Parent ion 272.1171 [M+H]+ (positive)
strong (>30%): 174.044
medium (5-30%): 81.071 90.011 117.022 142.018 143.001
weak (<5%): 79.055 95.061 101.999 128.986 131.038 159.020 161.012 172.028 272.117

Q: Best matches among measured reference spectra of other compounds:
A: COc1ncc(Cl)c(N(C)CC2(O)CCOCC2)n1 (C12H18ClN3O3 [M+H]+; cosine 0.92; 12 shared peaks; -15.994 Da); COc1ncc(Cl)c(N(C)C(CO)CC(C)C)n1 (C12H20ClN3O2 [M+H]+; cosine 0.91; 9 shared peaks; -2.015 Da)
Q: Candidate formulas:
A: C9H19ClFN3O3 (-0.3 ppm), C11H23Cl2NO2 (-2.8 ppm), C12H18ClN3O2 (+3.9 ppm), C8H22N3O3PS (-7.8 ppm), C7H16ClF2N7 (-9.4 ppm); 21 CHNOPSFCl formulas within 10 ppm
Q: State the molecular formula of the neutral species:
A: C12H18ClN3O2
Q: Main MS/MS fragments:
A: 174.044 C6H9ClN3O+; 143.001 C5H4ClN2O+; 117.022 C4H6ClN2+
Q: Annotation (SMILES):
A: COc1ncc(Cl)c(N(C)CC2(O)CCCC2)n1
Q: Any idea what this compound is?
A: 1-{[(5-chloro-2-methoxypyrimidin-4-yl)(methyl)amino]methyl}cyclopentan-1-ol
Q: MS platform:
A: Bruker timsTOF Pro 2
Q: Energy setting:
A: 40 eV
